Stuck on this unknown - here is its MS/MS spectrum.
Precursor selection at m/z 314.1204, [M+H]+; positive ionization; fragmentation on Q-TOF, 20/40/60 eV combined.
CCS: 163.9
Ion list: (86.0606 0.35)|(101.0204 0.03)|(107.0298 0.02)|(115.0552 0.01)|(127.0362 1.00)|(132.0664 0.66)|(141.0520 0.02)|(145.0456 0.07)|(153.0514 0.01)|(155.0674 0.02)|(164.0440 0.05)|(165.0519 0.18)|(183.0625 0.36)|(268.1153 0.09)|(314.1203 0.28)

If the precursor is [M+H]+, then M = 314.1204 - 1.0073 = 313.1131 Da.
10 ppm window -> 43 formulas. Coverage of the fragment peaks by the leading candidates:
C15H17F2NO4 +1.8 ppm, 100%
C12H18F3NO5 -1.9 ppm, 100%
C9H18F2N5O3P +5.1 ppm, 100%
C13H14F3N5O -6.1 ppm, 100%
The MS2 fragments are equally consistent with C15H17F2NO4 and with C12H18F3NO5; C15H17F2NO4 is the formula (+1.8 ppm, RDBE 7).
Which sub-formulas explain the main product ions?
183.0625 C10H9F2O+, loss of C5H9NO3
165.0519 C10H7F2+, loss of C5H11NO4
132.0664 C5H10NO3+, loss of C10H8F2O
127.0362 C7H5F2+, loss of C8H13NO4
86.0606 C4H8NO+, loss of C11H10F2O3
Fragment-to-structure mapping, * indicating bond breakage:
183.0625 *C(=O)CCCc1ccc(F)c(F)c1
132.0664 *N1CCOC(C(=O)O)C1
127.0362 *Cc1ccc(F)c(F)c1
86.0606 *C1CN(*)CCO1
Here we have 4-[4-(3,4-difluorophenyl)butanoyl]morpholine-2-carboxylic acid, C15H17F2NO4, whose SMILES is C(CCC(=O)N1CCOC(C(=O)O)C1)c1ccc(F)c(F)c1.
